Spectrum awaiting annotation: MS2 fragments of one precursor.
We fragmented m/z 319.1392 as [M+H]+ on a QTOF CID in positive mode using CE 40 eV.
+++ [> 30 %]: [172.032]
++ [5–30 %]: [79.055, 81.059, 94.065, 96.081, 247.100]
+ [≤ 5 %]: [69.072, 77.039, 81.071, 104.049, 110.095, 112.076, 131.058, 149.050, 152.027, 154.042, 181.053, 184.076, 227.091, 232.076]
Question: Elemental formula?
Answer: C13H17F3N4O2
Question: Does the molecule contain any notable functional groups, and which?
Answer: methoxy; urea; pyrazole; trifluoromethyl
Question: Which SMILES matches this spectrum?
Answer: Cn1cc(NC(=O)N2CC=C(COC)CC2)c(C(F)(F)F)n1
